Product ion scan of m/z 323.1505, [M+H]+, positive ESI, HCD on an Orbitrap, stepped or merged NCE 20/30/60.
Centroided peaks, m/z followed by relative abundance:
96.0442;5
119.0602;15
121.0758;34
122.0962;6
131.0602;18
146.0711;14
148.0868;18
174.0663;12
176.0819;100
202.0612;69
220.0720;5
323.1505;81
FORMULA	C18H18N4O2
SMILES	Cc1cccc(NC(=O)Nc2c(C)nc3ccccn3c2=O)c1C
